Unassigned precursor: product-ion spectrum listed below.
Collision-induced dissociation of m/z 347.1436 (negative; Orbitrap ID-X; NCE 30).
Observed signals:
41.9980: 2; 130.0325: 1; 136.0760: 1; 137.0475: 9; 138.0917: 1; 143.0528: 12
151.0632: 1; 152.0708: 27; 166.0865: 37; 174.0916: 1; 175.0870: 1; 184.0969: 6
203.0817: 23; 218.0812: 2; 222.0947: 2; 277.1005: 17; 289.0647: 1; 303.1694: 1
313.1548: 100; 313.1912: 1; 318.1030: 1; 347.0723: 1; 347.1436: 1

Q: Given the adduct [M-H]-, what is the neutral mass? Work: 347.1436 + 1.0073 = 348.1509 Da.
5 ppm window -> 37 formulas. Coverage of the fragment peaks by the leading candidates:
C9H26FN6O3PS 0.0 ppm, 73%
C18H24N2O3S +0.3 ppm, 99%
C10H26ClFN6O2S -0.5 ppm, 70%
C15H25FN2O4S -3.0 ppm, 82%
Under C18H24N2O3S, m/z 303.1694 reads as C17H23N2O3-; under C15H25FN2O4S it has no valid formula.
Taking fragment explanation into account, C18H24N2O3S ranks highest (+0.3 ppm; RDBE 8).
Candidate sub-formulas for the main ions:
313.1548 C18H21N2O3-, loss of hydrogen sulfide (H2S)
277.1005 C14H17N2O2S-, loss of C4H6O
203.0817 C11H11N2O2-, loss of C7H12OS
166.0865 C9H12NO2-, loss of C9H11NOS
152.0708 C8H10NO2-, loss of C10H13NOS
143.0528 C7H11OS-, loss of C11H12N2O2
137.0475 C7H7NO2-, loss of C11H16NOS
Matched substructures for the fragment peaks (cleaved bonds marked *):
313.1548 *C(CC)C(=O)N(CC(=O)Nc1cccc(C)c1C)C(=O)C(*)CC
Structure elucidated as CCC1SC(CC)C(=O)N(CC(=O)Nc2cccc(C)c2C)C1=O; its formula is C18H24N2O3S.
